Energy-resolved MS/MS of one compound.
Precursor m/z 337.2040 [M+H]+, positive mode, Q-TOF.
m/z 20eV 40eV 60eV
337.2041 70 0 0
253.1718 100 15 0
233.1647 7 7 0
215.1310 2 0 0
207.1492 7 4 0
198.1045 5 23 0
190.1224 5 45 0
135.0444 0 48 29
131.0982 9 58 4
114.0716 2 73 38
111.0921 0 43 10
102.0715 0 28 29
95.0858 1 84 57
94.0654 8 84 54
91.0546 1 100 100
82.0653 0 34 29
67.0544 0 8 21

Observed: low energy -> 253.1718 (C14H22FN2O+) base peak; high energy -> 91.0546 (C7H7+) base peak.
Question: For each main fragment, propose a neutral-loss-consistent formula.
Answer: 253.1718 C14H22FN2O+, 198.1045 C9H13FN3O+, 190.1224 C12H16NO+, 131.0982 C6H12FN2+, 114.0716 C6H9FN+, 111.0921 C6H11N2+, 102.0715 C5H9FN+, 95.0858 C7H11+
Question: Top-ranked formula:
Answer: C17H25FN4O2
Question: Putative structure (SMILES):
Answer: Cc1nc(CN2CC(F)CC2CNC(=O)CC2=CCCCC2)no1
